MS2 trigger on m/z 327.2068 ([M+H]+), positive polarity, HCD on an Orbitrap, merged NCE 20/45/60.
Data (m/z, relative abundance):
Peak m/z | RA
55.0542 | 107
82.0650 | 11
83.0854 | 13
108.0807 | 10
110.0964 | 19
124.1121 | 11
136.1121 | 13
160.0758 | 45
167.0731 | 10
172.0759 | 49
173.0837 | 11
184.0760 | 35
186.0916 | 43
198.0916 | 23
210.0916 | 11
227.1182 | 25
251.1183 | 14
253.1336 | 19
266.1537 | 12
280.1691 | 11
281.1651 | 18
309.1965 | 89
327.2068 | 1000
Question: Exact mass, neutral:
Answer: 326.1994
Question: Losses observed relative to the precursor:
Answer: H2O (water) to 309.1965
Question: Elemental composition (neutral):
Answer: C20H26N2O2
Question: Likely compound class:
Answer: Cinchona alkaloids
Question: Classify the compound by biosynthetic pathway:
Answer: Alkaloids > Tryptophan alkaloids
Question: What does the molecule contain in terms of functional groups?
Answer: alcohol; methoxy; tertiary amine; benzene ring; pyridine; piperidine
Question: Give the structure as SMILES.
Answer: CCC1CN2CCC1CC2C(O)c1ccnc2ccc(OC)cc12
Question: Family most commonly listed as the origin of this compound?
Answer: Rubiaceae
